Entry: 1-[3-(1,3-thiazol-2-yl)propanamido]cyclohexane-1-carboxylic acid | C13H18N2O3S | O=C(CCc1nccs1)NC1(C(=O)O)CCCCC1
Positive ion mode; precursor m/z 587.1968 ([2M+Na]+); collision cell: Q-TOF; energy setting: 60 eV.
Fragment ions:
1) 120.079 -> I=55 = C6H11NNa+
2) 179.025 -> I=86 = C6H8N2NaOS+
3) 180.010 -> I=1000
